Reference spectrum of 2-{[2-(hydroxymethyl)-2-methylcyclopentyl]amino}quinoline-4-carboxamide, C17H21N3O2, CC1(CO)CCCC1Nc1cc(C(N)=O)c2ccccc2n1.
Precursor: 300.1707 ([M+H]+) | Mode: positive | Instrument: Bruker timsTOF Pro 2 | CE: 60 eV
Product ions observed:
above 30% of base peak: 128.050 [C9H6N+]
5-30%: 67.054 [C5H7+]; 77.039 [C6H5+]; 93.070 [C7H9+]; 95.086 [C7H11+]; 101.039; 116.050; 143.061 [C9H7N2+]; 145.076 [C9H9N2+]; 171.056 [C10H7N2O+]; 188.082 [C10H10N3O+]
below 5%: 65.039 [C5H5+]; 79.054 [C6H7+]; 89.039; 91.054 [C7H7+]; 142.052 [C9H6N2+]; 160.086 [C9H10N3+]; 181.075 [C12H9N2+]
Collision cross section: 173.2
